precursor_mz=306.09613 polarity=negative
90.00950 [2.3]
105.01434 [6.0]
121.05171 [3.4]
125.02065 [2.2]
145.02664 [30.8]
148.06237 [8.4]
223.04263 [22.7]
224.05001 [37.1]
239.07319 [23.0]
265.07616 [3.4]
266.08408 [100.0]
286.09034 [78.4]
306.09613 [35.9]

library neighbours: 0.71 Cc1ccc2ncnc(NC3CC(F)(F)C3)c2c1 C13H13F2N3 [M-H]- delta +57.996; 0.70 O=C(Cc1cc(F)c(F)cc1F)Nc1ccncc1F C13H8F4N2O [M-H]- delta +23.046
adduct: [M-H]-
formula: C14H12F3N5
fragments: 286.09034 C14H10F2N5-, 266.08408 C14H9FN5-, 148.06237 C6H6N5-, 145.02664 C7H4F3-, 121.05171 C5H5N4-, 105.01434 C7H2F-
neutral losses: FH (hydrogen fluoride) to 286.09034
smiles: Cn1ncc2c(NCCc3ccc(F)c(F)c3F)ncnc21
name: 1-methyl-N-[2-(2,3,4-trifluorophenyl)ethyl]-1H-pyrazolo[3,4-d]pyrimidin-4-amine
instrument: Orbitrap ID-X
collision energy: stepped or merged NCE 15/20/60
